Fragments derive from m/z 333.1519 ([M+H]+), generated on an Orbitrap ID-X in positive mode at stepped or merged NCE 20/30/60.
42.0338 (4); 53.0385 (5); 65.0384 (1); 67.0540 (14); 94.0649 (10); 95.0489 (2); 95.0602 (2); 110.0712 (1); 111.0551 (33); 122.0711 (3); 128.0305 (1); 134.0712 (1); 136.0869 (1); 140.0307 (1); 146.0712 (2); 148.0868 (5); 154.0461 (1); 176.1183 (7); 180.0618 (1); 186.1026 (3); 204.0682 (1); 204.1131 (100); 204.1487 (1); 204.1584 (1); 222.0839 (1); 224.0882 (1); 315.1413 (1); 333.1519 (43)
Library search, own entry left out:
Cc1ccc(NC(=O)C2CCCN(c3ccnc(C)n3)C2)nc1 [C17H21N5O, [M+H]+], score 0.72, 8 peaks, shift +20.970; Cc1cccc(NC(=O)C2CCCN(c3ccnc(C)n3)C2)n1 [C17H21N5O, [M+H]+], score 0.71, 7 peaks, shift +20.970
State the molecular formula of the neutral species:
C17H18F2N4O
Key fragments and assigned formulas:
204.1131 C11H14N3O+; 94.0649 C6H8N+; 67.0540 C5H7+
Any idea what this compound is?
N-(2,4-difluorophenyl)-1-(6-methylpyridazin-3-yl)piperidine-3-carboxamide
Putative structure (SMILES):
Cc1ccc(N2CCCC(C(=O)Nc3ccc(F)cc3F)C2)nn1
